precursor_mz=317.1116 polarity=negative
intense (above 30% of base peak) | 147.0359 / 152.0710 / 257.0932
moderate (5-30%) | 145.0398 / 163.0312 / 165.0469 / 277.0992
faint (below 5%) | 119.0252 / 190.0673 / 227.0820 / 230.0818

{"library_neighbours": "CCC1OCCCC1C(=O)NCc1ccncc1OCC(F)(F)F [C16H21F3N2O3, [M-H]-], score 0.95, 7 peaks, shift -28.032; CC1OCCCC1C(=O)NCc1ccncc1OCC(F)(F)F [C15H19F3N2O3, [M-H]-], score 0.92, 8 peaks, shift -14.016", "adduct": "[M-H]-", "formula": "C14H17F3N2O3", "fragments": "277.0992 C14H14FN2O3-, 257.0932 C14H13N2O3-, 165.0469 C8H6FN2O-, 163.0312 C8H4FN2O-, 145.0398 C8H5N2O-", "groups": "amide, pyridine, trifluoromethyl", "smiles": "FC(F)(F)COc1cnccc1CNC(=O)C1CCCOC1", "instrument": "Bruker timsTOF Pro 2", "collision_energy": "20 eV", "ccs": "179.8"}
